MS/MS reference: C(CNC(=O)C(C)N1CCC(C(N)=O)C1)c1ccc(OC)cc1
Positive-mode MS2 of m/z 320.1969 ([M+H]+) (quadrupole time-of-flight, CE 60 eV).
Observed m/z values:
dominant [> 30 %]:
96.0810, 141.1026
intermediate [5–30 %]:
94.0653, 98.0600, 112.0763, 124.0760
minor [≤ 5 %]:
69.0340, 70.0653, 77.0388, 79.0544, 81.0575, 106.0655
Ion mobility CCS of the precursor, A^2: 172.8
